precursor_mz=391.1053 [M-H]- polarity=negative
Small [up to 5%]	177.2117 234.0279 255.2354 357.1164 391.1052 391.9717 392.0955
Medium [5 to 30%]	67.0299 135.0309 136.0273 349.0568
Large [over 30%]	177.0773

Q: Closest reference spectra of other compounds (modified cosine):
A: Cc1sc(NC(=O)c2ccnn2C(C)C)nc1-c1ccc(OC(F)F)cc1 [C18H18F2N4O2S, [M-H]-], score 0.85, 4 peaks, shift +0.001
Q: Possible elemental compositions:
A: C18H18F2N4O2S (+1.8 ppm), C15H25ClN4O2S2 (+4.7 ppm), C11H21N8O4PS (-4.7 ppm), C10H26ClN6O4PS (-9.3 ppm); 165 CHNOPSFCl formulas within 10 ppm
Q: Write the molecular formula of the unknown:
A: C18H18F2N4O2S
Q: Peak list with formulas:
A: 67.0299 C3H3N2-
Q: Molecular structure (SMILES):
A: Cc1sc(NC(=O)c2ccn(C(C)C)n2)nc1-c1ccc(OC(F)F)cc1
Q: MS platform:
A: Bruker timsTOF Pro 2
Q: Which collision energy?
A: 40 eV
Q: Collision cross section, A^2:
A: 217.8
